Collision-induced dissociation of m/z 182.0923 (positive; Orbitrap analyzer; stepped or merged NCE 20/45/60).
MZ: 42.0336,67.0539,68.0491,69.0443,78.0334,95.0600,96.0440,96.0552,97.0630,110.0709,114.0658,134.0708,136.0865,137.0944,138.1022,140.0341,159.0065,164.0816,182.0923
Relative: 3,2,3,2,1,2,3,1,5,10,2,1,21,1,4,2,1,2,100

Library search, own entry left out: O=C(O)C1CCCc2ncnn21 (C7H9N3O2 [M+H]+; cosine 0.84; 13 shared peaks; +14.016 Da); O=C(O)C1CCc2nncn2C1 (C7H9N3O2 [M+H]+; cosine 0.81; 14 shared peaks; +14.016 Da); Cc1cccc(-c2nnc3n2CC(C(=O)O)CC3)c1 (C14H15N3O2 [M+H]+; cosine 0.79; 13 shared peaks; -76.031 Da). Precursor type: [M+H]+. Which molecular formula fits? C8H11N3O2. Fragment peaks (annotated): 136.0865 C7H10N3+; 110.0709 C5H8N3+; 97.0630 C4H7N3+. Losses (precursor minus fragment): CH2O2 (formic acid (or H2O + CO)) to 136.0865. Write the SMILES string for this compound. Cc1nc2n(n1)CC(C(=O)O)CC2.
